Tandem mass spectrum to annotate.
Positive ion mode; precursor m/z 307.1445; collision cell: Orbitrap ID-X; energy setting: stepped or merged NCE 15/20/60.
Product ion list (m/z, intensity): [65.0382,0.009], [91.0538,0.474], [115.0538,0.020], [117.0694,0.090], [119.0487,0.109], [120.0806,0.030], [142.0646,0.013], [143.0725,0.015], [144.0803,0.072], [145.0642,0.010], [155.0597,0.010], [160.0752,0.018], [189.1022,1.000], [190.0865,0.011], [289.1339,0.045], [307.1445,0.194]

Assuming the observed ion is [M+H]+, M is 307.1445 - 1.0073 = 306.1372 Da.
We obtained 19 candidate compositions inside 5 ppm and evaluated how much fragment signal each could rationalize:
C19H18N2O2 +1.3 ppm, 100%
C16H19FN2O3 -2.4 ppm, 100%
C9H16F2N8O2 +2.6 ppm, 99%
C9H19FN8OS -4.7 ppm, 99%
Fragment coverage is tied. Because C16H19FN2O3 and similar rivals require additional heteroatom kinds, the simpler C19H18N2O2 is chosen (+1.3 ppm; RDBE 12).
Interpreting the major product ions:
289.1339 C19H17N2O+, loss of water (H2O)
189.1022 C11H13N2O+, loss of C8H6O
144.0803 C10H10N+, loss of C9H9NO2
119.0487 C8H7O+, loss of C11H12N2O
91.0538 C7H7+, loss of C12H12N2O2; benzyl/tropylium
Note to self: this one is Cc1ccc(-c2cc(CNC(=O)Cc3ccccc3)no2)cc1, C19H18N2O2.
